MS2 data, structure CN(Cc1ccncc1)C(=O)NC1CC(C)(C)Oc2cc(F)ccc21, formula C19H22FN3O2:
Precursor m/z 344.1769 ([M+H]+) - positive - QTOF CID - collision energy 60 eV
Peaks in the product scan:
80.0499:25 <C5H6N+> | 94.0653:10 <C6H8N+> | 97.0452:10 <C6H6F+> | 103.0548:13 <C8H7+> | 109.0459:58 <C7H6F+>
121.0766:79 | 123.0612:20 <C8H8F+> | 125.0402:100 <C7H6FO+> | 137.0404:12 <C8H6FO+> | 139.0561:14 <C8H8FO+>
149.0405:13 <C9H6FO+> | 150.0478:11 | 151.0561:27 <C9H8FO+> | 163.0563:10 <C10H8FO+> | 164.0637:25
179.0884:23 <C11H12FO+>
